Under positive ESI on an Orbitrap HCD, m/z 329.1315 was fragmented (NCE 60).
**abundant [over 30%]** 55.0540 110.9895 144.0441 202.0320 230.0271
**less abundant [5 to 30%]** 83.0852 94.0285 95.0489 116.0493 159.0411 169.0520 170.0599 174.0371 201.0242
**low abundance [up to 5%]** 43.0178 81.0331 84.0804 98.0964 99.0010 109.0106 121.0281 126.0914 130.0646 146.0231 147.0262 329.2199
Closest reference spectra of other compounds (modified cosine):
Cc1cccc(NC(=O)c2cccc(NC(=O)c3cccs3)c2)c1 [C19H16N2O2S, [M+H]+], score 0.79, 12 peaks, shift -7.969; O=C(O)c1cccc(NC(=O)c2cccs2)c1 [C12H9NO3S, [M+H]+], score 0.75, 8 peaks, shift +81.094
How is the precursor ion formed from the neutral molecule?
[M+H]+
Monoisotopic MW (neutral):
328.1245
Formula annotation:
C18H20N2O2S
Can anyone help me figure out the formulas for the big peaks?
230.0271 C12H8NO2S+; 202.0320 C11H8NOS+; 144.0441 C9H6NO+; 110.9895 C5H3OS+; 55.0540 C4H7+
Structure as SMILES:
CC1CCN(C(=O)c2cccc(NC(=O)c3cccs3)c2)CC1
